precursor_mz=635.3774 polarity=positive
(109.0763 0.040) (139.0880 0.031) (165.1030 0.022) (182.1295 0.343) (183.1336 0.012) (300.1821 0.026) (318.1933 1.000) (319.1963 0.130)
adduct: [2M+H]+
formula: C16H23N5O2
smiles: Cc1nnc(C2CCCN(C(=O)Cc3c(C)n[nH]c3C)C2C)o1
instrument: Bruker timsTOF Pro 2
collision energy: 40 eV
ccs: 245.4
